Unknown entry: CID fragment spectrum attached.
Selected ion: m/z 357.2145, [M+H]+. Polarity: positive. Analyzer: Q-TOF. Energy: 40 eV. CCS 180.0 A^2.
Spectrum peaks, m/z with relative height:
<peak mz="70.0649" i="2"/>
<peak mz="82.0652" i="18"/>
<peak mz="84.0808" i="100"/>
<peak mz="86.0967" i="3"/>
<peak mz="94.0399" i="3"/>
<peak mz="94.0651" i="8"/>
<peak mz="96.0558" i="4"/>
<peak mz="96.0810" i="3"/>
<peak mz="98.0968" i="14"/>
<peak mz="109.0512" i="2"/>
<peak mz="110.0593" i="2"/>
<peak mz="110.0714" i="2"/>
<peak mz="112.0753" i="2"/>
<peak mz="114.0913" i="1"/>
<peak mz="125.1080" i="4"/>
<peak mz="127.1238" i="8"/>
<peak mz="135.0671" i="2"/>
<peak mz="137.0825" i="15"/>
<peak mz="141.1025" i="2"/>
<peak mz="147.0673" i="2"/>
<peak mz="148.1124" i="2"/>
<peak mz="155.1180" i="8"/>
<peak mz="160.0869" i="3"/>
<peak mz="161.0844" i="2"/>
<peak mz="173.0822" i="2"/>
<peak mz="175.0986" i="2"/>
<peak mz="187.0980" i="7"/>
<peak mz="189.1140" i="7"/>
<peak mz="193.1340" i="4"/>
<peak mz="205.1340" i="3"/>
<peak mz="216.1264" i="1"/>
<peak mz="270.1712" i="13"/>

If [M+H]+ is correct, the neutral compound is 357.2145 - 1.0073 = 356.2072 Da.
Elemental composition C17H24N8O (-0.2 ppm, RDBE 10), picked from 37 formulas within 10 ppm.
Explained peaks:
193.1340 C11H17N2O+, loss of C6H8N6
155.1180 C8H15N2O+, loss of C9H10N6
127.1238 C7H15N2+, loss of C10H10N6O
98.0968 C6H12N+, loss of C11H13N7O
94.0651 C6H8N+, loss of C11H17N7O
84.0808 C5H10N+, loss of C12H15N7O; tetrahydropyridinium (piperidine type)
82.0652 C5H8N+, loss of C12H17N7O
Cleaved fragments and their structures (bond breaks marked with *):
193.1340 *C1CN(C2CCCN(C)C2=O)CC1(*)C
155.1180 *CN(C*)C1CCCN(C)C1=O
127.1238 *N1CC2CN(*)CC2(C)C1
Conclusion: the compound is CN1CCCC(N2CC3CN(c4nccn5nnnc45)CC3(C)C2)C1=O, formula C17H24N8O.
Chiral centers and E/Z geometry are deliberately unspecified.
